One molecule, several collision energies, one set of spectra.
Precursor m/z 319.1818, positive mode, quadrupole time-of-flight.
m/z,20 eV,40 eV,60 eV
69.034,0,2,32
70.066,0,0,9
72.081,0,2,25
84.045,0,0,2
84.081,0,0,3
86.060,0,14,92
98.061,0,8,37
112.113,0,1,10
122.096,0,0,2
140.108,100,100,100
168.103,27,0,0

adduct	[M+H]+
fragments	168.103 C9H14NO2+, 140.108 C8H14NO+, 98.061 C5H8NO+, 86.060 C4H8NO+, 72.081 C4H10N+, 69.034 C4H5O+
formula	C18H23FN2O2
smiles	CC(C)C(C(=O)NC1CC1c1ccc(F)cc1)N1CCCC1=O
